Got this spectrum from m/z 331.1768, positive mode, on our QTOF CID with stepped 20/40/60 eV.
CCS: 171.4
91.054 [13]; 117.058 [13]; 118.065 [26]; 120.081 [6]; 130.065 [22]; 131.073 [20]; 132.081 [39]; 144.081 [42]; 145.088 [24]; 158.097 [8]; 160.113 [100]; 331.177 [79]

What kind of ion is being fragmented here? [M+H]+
Monoisotopic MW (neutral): 330.1692
Assigned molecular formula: C17H22N4O3
Major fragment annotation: 160.113 C11H14N+, 145.088 C10H11N+, 144.081 C10H10N+, 132.081 C9H10N+, 131.073 C9H9N+, 130.065 C9H8N+, 118.065 C8H8N+, 117.058 C8H7N+
Give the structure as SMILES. CN1CC(=O)N(CC(=O)NCC2CCN(C)c3ccccc32)C1=O
Give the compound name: N-[(1-methyl-1,2,3,4-tetrahydroquinolin-4-yl)methyl]-2-(3-methyl-2,5-dioxoimidazolidin-1-yl)acetamide
